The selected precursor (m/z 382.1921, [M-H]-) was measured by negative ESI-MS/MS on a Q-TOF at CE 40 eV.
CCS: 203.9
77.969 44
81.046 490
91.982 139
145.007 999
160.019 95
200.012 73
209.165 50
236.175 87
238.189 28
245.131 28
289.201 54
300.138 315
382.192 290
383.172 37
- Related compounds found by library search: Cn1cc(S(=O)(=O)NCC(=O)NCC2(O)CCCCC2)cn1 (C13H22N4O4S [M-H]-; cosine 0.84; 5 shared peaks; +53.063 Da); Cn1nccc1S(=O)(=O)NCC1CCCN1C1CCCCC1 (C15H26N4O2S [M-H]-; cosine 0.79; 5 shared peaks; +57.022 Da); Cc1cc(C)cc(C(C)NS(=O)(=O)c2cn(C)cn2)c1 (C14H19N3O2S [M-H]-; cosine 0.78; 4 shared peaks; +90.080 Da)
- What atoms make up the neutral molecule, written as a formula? C17H29N5O3S
- Which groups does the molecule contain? amide, tertiary amine, sulfonamide, piperidine, pyrazole
- Give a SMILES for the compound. Cn1cc(S(=O)(=O)NCC(=O)NC2CCN(CC3CCCC3)CC2)cn1
- Title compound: N-[1-(cyclopentylmethyl)piperidin-4-yl]-2-(1-methyl-1H-pyrazole-4-sulfonamido)acetamide
